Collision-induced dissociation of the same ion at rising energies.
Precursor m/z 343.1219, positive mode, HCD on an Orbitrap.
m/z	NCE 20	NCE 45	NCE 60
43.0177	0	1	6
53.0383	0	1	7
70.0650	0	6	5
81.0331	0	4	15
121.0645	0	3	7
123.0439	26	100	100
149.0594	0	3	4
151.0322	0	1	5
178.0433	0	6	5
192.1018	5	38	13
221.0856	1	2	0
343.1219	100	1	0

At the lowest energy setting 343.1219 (C17H19N4O2S+) is the base peak; at the highest, 123.0439 (C7H7O2+) is.
Question: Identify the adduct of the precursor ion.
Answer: [M+H]+
Question: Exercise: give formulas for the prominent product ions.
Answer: 192.1018 C11H14NO2+; 123.0439 C7H7O2+; 81.0331 C5H5O+
Question: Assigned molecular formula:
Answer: C17H18N4O2S
Question: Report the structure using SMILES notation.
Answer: Cc1cc(C(=O)N2CCN(c3ncnc4ccsc34)CC2)c(C)o1
Question: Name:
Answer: 1-(2,5-dimethylfuran-3-carbonyl)-4-{thieno[3,2-d]pyrimidin-4-yl}piperazine
